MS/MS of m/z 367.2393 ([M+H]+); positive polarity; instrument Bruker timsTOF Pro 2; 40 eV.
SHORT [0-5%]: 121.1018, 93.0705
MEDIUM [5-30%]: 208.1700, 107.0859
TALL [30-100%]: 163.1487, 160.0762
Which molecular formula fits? C23H30N2O2
Annotation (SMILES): Cc1cccc2oc(CCNC(=O)C34CC5CC(C)(CC(C)(C5)C3)C4)nc12
